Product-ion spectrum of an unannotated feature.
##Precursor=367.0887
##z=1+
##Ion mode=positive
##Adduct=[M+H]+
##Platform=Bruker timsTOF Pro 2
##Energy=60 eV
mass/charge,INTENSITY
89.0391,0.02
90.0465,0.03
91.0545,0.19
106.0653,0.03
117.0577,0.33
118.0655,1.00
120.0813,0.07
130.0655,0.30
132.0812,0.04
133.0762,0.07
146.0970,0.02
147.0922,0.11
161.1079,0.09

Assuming [M+H]+, what neutral mass results? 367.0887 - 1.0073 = 366.0814 Da.
formula_candidates=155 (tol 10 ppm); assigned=C17H19ClN2O3S; error=+2.5 ppm; rdbe=9
Interpreting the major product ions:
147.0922 C9H11N2+, loss of C8H9ClO3S
130.0655 C9H8N+, loss of C8H12ClNO3S
118.0655 C8H8N+, loss of C9H12ClNO3S
117.0577 C8H7N+, loss of C9H13ClNO3S
91.0545 C7H7+, loss of C10H13ClN2O3S; benzyl/tropylium
Annotated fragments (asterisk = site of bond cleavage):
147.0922 *N1CCN(*)c2ccccc2C1
130.0655 *CN(C)Cc1ccccc1*
118.0655 *c1ccccc1CN(*)C
117.0577 *c1ccccc1CN(*)C
Everything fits COc1ccc(Cl)c(S(=O)(=O)N2CCN(C)Cc3ccccc32)c1, a C17H19ClN2O3S molecule.
